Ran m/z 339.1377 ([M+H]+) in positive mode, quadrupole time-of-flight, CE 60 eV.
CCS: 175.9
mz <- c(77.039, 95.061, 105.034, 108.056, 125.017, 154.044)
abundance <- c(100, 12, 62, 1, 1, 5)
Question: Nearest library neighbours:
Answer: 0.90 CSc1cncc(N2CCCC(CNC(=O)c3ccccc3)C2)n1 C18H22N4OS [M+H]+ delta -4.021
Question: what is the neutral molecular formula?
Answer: C16H22N2O4S
Question: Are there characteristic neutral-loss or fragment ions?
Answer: 105.034 = benzoyl; 77.039 = phenyl
Question: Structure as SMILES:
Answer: CCS(=O)(=O)CC(=O)NC1CCN(C(=O)c2ccccc2)CC1
